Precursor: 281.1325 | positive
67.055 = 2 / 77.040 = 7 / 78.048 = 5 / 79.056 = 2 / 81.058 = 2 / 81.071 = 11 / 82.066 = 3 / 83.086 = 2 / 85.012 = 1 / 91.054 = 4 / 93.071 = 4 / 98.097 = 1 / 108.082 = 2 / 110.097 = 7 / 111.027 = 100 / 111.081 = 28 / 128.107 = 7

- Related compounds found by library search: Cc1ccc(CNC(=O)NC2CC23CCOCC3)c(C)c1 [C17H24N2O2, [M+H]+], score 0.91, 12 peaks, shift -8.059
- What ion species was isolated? [M+H]+
- Neutral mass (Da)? 280.1245
- Formulas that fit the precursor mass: C14H20N2O2S (+2.4 ppm), C11H19ClF2N4 (-5.0 ppm), C11H18F2N2O4 (+6.3 ppm), C16H18F2O2 (-8.1 ppm); 23 CHNOPSFCl formulas within 10 ppm
- Which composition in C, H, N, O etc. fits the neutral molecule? C14H20N2O2S
- What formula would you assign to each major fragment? 111.081 C7H11O+, 111.027 C6H7S+, 81.071 C6H9+
- Moieties: urea, thiophene
- Output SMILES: Cc1csc(CNC(=O)NC2CC23CCOCC3)c1
- Which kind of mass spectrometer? Bruker timsTOF Pro 2
- Which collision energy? 40 eV
- CCS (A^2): 162.2
